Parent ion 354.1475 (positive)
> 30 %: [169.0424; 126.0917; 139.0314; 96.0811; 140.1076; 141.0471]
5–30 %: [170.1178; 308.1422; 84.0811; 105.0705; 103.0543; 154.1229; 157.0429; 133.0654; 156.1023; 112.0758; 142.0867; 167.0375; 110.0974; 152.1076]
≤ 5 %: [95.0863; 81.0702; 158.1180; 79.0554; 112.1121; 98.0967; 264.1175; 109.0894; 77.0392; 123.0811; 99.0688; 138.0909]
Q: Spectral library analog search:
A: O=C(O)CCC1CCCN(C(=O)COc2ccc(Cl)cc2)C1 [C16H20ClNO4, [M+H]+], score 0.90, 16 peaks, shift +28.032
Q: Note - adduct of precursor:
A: [M+H]+
Q: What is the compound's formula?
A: C18H24ClNO4
Q: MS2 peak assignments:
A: 308.1422 C17H23ClNO2+, 170.1178 C9H16NO2+, 169.0424 C9H10ClO+, 141.0471 C8H10Cl+, 140.1076 C8H14NO+, 139.0314 C8H8Cl+, 126.0917 C7H12NO+, 96.0811 C6H10N+
Q: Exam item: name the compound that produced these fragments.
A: 3-{1-[2-(4-chloro-3,5-dimethylphenoxy)acetyl]piperidin-3-yl}propanoic acid
Q: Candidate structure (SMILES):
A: O=C(COc1cc(C)c(Cl)c(C)c1)N1CCCC(CCC(=O)O)C1
Q: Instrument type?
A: Bruker timsTOF Pro 2
Q: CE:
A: 40 eV
Q: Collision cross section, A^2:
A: 186.6
